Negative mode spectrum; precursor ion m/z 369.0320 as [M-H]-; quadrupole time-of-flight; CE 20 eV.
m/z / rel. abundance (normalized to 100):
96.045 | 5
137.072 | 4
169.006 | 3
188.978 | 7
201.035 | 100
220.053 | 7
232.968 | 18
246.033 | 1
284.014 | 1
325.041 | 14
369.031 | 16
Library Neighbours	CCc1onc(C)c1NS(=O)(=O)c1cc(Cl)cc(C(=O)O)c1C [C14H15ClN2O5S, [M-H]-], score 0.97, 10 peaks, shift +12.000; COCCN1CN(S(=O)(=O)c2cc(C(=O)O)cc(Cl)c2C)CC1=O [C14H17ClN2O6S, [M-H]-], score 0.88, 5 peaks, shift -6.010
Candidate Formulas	C15H15ClN2O5S (+0.7 ppm), C11H14ClF2N4O4P (-4.5 ppm), C13H11F5N2O3S (-4.8 ppm), C12H14Cl2F2N4O3 (-4.9 ppm), C9H13ClFN6O5P (+9.5 ppm); 191 CHNOPSFCl formulas within 10 ppm
Formula	C15H15ClN2O5S
Fragments	325.041 C14H14ClN2O3S-, 232.968 C8H6ClO4S-, 188.978 C7H6ClO2S-, 137.072 C7H9N2O-, 96.045 C5H6NO-
Groups	carboxylic acid; sulfonamide; benzene ring; aryl chloride
Smiles	Cc1noc(C2CC2)c1NS(=O)(=O)c1cc(Cl)cc(C(=O)O)c1C
